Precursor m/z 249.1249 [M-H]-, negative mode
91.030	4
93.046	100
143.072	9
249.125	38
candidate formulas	C13H18N2O3 (+1.7 ppm), C11H23O4P (-4.9 ppm), C7H19N6O2P (+5.9 ppm); 10 CHNOPSFCl formulas within 10 ppm
formula	C13H18N2O3
fragments	143.072 C7H11O3-, 93.046 C5H5N2-, 91.030 C5H3N2-
smiles	C1COCCC1C(CNc1ccccn1)C(=O)O
name	2-(oxan-4-yl)-3-[(pyridin-2-yl)amino]propanoic acid
instrument	Bruker timsTOF Pro 2
collision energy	20/40/60 eV combined
ccs	162.2
